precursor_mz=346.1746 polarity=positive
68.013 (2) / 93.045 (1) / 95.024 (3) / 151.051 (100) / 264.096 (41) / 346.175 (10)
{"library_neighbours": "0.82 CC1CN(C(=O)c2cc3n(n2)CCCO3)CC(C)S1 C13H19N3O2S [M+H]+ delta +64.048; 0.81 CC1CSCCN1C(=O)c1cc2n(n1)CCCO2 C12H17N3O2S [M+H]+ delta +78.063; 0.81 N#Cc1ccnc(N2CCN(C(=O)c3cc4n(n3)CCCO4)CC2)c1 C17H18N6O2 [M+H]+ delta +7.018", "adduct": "[M+H]+", "formula": "C16H22F3N3O2", "smiles": "O=C(c1cc2n(n1)CCCO2)N(CCC(F)(F)F)C1CCCCC1", "instrument": "Bruker timsTOF Pro 2", "collision_energy": "stepped 20/40/60 eV", "ccs": "177.3"}
